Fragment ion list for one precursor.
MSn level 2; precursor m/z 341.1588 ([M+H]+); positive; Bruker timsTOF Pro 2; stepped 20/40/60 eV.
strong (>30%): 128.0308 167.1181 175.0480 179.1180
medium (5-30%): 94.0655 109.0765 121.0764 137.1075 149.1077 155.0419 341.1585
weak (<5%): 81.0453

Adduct [M+H]+ -> M = 341.1588 - 1.0073 = 340.1515 Da
Formula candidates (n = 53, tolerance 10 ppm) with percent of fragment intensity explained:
C16H19F3N4O +1.3 ppm, 99%
C13H20F4N4O2 -2.1 ppm, 94%
C14H24F3N2O2P -3.6 ppm, 94%
C11H22F2N6O2S +6.5 ppm, 94%
With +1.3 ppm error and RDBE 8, C16H19F3N4O fits the fragments better than the alternatives.
Given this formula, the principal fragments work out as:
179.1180 C10H15N2O+, loss of C6H5F3N2
175.0480 C7H6F3N2+, loss of C9H14N2O
167.1181 C9H15N2O+, loss of C7H5F3N2
155.0419 C7H5F2N2+, loss of C9H15FN2O
149.1077 C9H13N2+, loss of C7H7F3N2O
128.0308 C6H4F2N+, loss of C10H16FN3O
121.0764 C7H9N2+, loss of C9H11F3N2O
Everything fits rac-N-{[(2R,3S)-2-(1-ethyl-1H-pyrazol-4-yl)oxolan-3-yl]methyl}-3-(trifluoromethyl)pyridin-2-amine, C16H19F3N4O, SMILES CCn1cc(C2OCCC2CNc2ncccc2C(F)(F)F)cn1.
